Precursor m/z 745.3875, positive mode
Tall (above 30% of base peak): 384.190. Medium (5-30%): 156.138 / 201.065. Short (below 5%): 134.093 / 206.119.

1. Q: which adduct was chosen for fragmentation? [2M+Na]+
2. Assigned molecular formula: C19H27N3O4
3. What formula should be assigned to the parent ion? C38H54N6NaO8+
4. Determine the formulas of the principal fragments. 384.190 C19H27N3NaO4+, 201.065 C11H9N2O2+, 156.138 C9H18NO+
5. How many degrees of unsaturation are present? 8
6. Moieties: alcohol, methoxy, tertiary amine, benzene ring
7. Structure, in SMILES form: COc1ccc(-c2noc(CN3CCCCCC3CCO)n2)c(OC)c1
8. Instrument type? Bruker timsTOF Pro 2
9. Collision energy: 40 eV
10. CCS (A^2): 259.0
